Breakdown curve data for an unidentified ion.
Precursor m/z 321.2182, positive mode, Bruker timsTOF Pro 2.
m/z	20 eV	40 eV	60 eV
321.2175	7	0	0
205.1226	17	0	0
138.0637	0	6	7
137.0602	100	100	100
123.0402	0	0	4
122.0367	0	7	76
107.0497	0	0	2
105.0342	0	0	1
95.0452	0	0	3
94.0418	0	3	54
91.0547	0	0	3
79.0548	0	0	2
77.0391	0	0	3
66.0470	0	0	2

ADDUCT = [M+H]+
FRAGMENTS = 205.1226 C13H17O2+; 137.0602 C8H9O2+; 122.0367 C7H6O2+; 94.0418 C6H6O+
FORMULA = C18H28N2O3
SMILES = COc1cc(CNC(=O)CC(C)(C)N)ccc1OC1CCCC1
